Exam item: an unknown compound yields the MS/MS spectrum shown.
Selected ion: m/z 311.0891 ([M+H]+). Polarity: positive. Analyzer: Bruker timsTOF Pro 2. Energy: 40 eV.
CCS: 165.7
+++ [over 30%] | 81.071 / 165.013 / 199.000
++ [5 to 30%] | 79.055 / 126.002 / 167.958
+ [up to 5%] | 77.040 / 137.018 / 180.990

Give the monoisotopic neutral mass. 310.0810. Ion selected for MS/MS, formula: C14H19N2O2S2+. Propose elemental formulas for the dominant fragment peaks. 199.000 C7H7N2OS2+; 167.958 C6H2NOS2+; 165.013 C7H5N2OS+; 81.071 C6H9+; 79.055 C6H7+; 77.040 C6H5+. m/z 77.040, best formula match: C6H5+. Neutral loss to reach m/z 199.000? C7H12O. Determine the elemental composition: C14H18N2O2S2. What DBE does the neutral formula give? 7. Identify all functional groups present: methoxy; thioether; thiophene; pyrimidine. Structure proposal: COCC1(CSc2nc3ccsc3c(=O)n2C)CCC1.
